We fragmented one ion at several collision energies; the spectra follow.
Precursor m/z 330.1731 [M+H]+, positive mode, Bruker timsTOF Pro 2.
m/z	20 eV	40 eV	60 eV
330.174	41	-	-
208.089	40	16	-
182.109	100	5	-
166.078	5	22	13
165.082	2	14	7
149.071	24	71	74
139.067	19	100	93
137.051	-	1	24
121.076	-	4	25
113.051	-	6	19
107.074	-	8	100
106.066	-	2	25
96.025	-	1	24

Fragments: 208.089 C10H11FN3O+, 182.109 C9H13FN3+, 166.078 C8H9FN3+, 165.082 C9H10FN2+, 149.071 C8H9N2O+, 139.067 C7H8FN2+, 137.051 C7H6FN2+, 121.076 C7H9N2+
Formula: C17H20FN5O
Smiles: Cc1cnccc1CNC(=O)N1CCN(c2ncccc2F)CC1
Name: 4-(3-fluoropyridin-2-yl)-N-[(3-methylpyridin-4-yl)methyl]piperazine-1-carboxamide
